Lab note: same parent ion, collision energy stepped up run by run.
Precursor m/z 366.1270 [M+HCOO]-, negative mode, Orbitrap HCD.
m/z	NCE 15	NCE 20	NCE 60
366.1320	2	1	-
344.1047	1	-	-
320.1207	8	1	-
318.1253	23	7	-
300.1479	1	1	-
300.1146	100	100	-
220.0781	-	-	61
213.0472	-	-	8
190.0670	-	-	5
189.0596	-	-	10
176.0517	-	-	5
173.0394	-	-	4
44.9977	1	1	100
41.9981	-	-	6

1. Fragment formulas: 300.1146 C16H15FN3O2-; 220.0781 C12H11FNO2-; 189.0596 C11H8FNO-
2. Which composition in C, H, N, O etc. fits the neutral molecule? C16H17F2N3O2
3. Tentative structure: Cn1cc(NC(=O)C2(c3ccc(F)cc3F)CCOCC2)cn1
